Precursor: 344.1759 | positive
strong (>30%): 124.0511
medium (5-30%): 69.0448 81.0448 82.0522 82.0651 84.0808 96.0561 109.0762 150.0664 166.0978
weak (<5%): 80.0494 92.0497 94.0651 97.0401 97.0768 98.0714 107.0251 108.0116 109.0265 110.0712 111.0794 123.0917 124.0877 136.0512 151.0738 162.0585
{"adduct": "[M+H]+", "neutral_mass": "343.1678", "formula": "C14H25N5O3S", "precursor_ion": "C14H26N5O3S+", "rdbe": "5", "smiles": "S(C)(=O)(=O)N1CCC(NC(=O)Nc2cn(C)nc2C(C)C)CC1", "instrument": "Bruker timsTOF Pro 2", "collision_energy": "60 eV", "ccs": "180.4"}
